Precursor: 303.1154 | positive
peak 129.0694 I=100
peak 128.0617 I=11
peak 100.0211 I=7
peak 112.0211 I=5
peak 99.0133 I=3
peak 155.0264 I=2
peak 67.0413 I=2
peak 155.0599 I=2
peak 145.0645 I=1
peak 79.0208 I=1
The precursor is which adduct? [M+H]+. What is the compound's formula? C16H18N2O2S. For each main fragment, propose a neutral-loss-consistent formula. 129.0694 C10H9+; 128.0617 C10H8+; 100.0211 C4H6NS+; 99.0133 C4H5NS+. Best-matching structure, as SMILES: COC1(CNC(=O)Nc2cccs2)Cc2ccccc2C1. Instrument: Orbitrap ID-X. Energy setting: 60% (normalized).
